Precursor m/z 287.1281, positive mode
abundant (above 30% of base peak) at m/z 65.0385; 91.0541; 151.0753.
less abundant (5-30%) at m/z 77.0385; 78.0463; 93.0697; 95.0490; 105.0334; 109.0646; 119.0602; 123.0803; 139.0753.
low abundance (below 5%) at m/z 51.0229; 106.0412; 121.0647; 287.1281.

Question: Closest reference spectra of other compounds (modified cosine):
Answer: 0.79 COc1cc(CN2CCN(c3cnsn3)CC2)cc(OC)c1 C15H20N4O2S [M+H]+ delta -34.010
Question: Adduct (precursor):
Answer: [M+H]+
Question: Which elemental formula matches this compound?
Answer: C17H18O4
Question: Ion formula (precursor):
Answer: C17H19O4+
Question: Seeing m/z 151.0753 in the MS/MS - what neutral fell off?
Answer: C8H8O2
Question: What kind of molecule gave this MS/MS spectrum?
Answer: Phenylpropanoids and polyketides > Linear 1,3-diarylpropanoids
Question: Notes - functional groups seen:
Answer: ketone, phenol, methoxy, benzene ring
Question: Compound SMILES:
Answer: COc1cccc(OC)c1CCC(=O)c1ccc(O)cc1
Question: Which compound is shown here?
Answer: Cochinchinenin A
Question: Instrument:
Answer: Orbitrap ID-X, MSn scans merged into one pseudo-MS2
Question: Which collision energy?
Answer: NCE 15/20/40/60 merged
